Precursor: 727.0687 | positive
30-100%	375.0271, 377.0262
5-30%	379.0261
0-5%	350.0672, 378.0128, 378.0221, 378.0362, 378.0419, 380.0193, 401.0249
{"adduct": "[2M+Na]+", "neutral_mass": "352.0381", "formula": "C16H14Cl2N2O3", "precursor_ion": "C32H28Cl4N4NaO6+", "instrument": "Bruker timsTOF Pro 2", "collision_energy": "stepped 20/40/60 eV", "ccs": "242.5"}
